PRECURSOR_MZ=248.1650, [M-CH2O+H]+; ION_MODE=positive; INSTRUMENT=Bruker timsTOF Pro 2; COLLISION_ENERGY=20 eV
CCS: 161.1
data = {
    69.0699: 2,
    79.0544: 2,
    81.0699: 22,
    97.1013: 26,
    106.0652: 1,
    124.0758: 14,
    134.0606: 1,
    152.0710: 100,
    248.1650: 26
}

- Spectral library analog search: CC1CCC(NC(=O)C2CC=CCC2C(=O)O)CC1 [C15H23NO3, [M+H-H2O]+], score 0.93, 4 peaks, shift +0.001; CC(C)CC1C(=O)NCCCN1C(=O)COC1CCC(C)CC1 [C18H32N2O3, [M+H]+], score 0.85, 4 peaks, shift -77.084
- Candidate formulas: C9H23N7OS (-0.7 ppm), C16H23NO3 (+1.8 ppm), C14H25F2NS (+2.6 ppm), C10H24N5O2P (+5.5 ppm), C9H20FN7O2 (+7.3 ppm); 8 CHNOPSFCl formulas within 10 ppm
- What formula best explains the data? C16H23NO3
- What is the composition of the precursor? C15H22NO2+
- Molecular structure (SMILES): c1cc(OC)cc(OC2CCCC2)c1CNC(=O)CC
